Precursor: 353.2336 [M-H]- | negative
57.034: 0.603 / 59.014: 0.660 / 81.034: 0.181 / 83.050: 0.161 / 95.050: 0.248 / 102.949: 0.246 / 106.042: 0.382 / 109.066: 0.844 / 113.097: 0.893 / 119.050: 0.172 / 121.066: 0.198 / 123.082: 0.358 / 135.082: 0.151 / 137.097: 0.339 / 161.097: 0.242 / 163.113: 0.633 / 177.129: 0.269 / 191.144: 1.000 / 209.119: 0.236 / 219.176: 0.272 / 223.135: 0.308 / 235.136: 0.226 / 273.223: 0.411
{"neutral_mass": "354.2406", "formula": "C20H34O5", "precursor_ion": "C20H33O5-", "fragments": "273.223 C19H29O-; 191.144 C13H19O-; 163.113 C11H15O-; 113.097 C7H13O-; 109.066 C7H9O-; 106.042 C7H6O-; 59.014 C2H3O2-; 57.034 C3H5O-", "class": "Lipids and lipid-like molecules > Fatty Acyls", "name": "alprostadil", "smiles": "C(CCCC)C(O)C=CC1C(O)CC(=O)C1CCCCCCC(=O)O", "instrument": "Orbitrap ID-X", "collision_energy": "NCE 60%"}
